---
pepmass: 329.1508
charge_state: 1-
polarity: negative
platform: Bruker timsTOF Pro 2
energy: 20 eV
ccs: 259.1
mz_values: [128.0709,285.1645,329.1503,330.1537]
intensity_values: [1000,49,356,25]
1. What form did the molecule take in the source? [M-H]-
2. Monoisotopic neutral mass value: 330.1580
3. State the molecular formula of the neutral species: C18H22N2O4
4. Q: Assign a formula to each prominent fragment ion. 128.0709 C6H10NO2-
5. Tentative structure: Cc1ccc(N2CCC(C(=O)N3CCC(C)(C(=O)O)C3)C2=O)cc1
